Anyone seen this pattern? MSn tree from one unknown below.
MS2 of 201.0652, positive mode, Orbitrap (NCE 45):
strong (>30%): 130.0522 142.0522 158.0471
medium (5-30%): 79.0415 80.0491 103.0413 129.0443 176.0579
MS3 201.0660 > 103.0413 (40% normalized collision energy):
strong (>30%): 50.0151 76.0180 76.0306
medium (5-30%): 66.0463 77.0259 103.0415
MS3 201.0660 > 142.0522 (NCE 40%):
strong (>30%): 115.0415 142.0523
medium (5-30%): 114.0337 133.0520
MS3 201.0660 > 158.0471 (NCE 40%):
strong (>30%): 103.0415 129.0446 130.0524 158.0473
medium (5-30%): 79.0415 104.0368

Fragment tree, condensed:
C11H9N2O2+ -(C2H3O2)-> C9H6N2+
C11H9N2O2+ -(C2H3O)-> C9H6N2O+
Question: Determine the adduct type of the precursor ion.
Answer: [M+H-H2O]+
Question: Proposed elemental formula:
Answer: C11H10N2O3
Question: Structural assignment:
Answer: COc1cccc(-n2ccc(C(=O)O)n2)c1
Question: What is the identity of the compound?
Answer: 1-(3-methoxyphenyl)-1H-pyrazole-3-carboxylic acid
